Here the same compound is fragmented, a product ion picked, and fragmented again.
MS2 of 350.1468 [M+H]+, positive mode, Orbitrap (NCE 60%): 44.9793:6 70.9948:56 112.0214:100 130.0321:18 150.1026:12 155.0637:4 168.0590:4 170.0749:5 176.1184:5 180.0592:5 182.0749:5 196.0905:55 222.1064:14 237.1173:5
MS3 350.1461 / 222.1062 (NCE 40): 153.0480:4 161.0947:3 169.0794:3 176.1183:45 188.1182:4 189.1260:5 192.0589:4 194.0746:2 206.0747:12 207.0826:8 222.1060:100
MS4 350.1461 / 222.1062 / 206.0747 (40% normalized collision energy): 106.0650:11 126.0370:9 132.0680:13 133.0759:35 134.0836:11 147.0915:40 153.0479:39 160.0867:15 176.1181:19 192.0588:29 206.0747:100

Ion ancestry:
C16H24N5S2+, minus C5H8N2S gives C11H16N3S+, minus CH4 gives C10H12N3S+
1. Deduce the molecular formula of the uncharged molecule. C16H23N5S2
2. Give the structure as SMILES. CCc1cc(N2CCN(Cc3csc(C)n3)CC2)nc(SC)n1
3. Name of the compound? 4-ethyl-6-{4-[(2-methyl-1,3-thiazol-4-yl)methyl]piperazin-1-yl}-2-(methylsulfanyl)pyrimidine
